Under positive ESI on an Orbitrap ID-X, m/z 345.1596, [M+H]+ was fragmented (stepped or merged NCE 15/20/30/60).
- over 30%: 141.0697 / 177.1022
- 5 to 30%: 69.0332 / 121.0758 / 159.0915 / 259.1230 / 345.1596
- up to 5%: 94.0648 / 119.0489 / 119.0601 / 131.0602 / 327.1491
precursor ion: C22H21N2O2+
fragments: 177.1022 C10H13N2O+, 141.0697 C11H9+, 121.0758 C7H9N2+
formula: C22H20N2O2
rdbe: 14
smiles: CC1CN(C(=O)Cc2cccc3ccccc23)c2ccccc2NC1=O
